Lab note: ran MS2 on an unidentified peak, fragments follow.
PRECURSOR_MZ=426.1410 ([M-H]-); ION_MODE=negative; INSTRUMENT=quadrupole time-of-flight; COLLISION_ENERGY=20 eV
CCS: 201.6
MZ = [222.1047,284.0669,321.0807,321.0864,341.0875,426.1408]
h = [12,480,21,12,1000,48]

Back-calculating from [M-H]-, 426.1410 + 1.0073 yields a neutral mass of 427.1483 Da.
Elemental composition C21H22FN5O2S (+1.1 ppm, RDBE 13), picked from 176 formulas within 10 ppm.
The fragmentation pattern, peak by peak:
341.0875 C17H14FN4OS-, loss of C4H7NO
284.0669 C15H11FN3S-, loss of C6H10N2O2
Suggested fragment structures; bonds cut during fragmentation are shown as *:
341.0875 *NC(=O)CSc1nnc(-c2ccccc2F)n1-c1ccc(C)cc1
284.0669 *Sc1nnc(-c2ccccc2F)n1-c1ccc(C)cc1
Correct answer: Cc1ccc(-n2c(SCC(=O)NC(=O)NC(C)C)nnc2-c2ccccc2F)cc1 with formula C21H22FN5O2S
